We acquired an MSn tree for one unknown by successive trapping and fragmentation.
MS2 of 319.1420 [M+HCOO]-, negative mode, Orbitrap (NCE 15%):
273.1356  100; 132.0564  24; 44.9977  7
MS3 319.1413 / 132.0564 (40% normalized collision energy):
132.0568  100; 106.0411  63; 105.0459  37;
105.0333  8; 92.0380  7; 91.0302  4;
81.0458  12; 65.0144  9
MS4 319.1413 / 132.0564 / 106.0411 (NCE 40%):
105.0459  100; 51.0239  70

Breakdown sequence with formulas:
C15H19N4O4-, minus C8H13NO4 gives C7H6N3-, minus C2H2 gives C5H4N3-
- What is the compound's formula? C14H18N4O2
- Identify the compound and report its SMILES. CC1(NC(=O)Nc2ccn3ccnc3c2)CCCOC1
